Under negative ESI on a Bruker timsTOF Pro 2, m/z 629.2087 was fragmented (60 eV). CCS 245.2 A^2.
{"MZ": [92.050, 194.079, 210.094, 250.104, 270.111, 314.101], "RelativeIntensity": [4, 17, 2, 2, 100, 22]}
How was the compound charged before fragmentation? [2M-H]-. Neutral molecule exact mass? 315.1082. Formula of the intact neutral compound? C15H16F3NO3. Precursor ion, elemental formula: C30H31F6N2O6-. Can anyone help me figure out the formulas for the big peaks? 314.101 C15H15F3NO3-; 270.111 C14H15F3NO-; 92.050 C6H6N-. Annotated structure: O=C(O)c1cccc(NC(=O)C2CCCC(C(F)(F)F)C2)c1. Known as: 3-[3-(trifluoromethyl)cyclohexaneamido]benzoic acid.
